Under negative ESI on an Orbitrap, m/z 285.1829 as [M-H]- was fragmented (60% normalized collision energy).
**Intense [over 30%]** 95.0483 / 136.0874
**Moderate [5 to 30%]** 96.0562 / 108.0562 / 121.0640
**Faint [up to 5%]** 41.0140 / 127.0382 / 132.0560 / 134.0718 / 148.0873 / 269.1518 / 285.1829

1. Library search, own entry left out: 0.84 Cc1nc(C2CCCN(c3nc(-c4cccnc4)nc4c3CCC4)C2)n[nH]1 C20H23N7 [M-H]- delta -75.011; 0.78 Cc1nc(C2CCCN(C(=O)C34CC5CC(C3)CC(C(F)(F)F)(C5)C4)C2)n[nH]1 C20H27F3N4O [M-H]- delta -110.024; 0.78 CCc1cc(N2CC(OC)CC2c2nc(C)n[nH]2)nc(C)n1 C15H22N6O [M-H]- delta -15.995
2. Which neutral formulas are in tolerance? C15H22N6 (-1.5 ppm), C17H25F3 (-2.3 ppm), C14H26N2O4 (+3.2 ppm)
3. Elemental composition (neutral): C15H22N6
4. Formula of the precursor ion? C15H21N6-
5. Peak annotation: 136.0874 C7H10N3-, 121.0640 C6H7N3-, 108.0562 C5H6N3-, 96.0562 C4H6N3-, 95.0483 C4H5N3-
6. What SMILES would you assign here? Cc1nc(C2CCCN(c3cc(C(C)C)ncn3)C2)n[nH]1
